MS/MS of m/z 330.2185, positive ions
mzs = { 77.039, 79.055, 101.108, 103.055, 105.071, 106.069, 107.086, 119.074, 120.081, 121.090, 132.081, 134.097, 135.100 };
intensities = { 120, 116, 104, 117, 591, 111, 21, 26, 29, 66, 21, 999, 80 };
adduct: [M+H]+
formula: C19H27N3O2
smiles: Cc1cccc(C)c1NCC(=O)N1CCCN(C(=O)C2CC2)CC1
instrument: Bruker timsTOF Pro 2
collision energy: 60 eV
ccs: 175.2
